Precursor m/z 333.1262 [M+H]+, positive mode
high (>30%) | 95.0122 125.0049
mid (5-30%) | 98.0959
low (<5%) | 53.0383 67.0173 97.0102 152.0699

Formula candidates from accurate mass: C17H20N2O3S (-1.6 ppm), C12H20F4N2O2S (+2.3 ppm), C12H23F2O6P (-3.3 ppm); 38 CHNOPSFCl formulas within 5 ppm. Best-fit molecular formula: C17H20N2O3S. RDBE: 9. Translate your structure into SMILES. Cc1csc(C(=O)NCC2CCN(C(=O)c3ccoc3)CC2)c1. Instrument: Orbitrap ID-X. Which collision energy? 60% (normalized).
